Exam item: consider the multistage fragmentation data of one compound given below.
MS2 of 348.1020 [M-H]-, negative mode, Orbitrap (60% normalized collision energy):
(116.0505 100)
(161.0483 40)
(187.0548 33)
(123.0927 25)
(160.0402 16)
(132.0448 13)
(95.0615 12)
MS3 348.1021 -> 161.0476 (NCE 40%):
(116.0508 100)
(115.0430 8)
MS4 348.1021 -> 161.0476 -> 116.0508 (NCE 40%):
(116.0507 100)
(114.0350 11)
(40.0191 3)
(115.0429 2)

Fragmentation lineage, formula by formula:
C16H18N3O4S- -(C7H11N2O2S)-> C9H7NO2- -(CHO2)-> C8H6N-
1. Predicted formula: C16H19N3O4S
2. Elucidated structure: CCn1nc(C)c(S(=O)(=O)N2CCc3cc(C(=O)O)ccc32)c1C
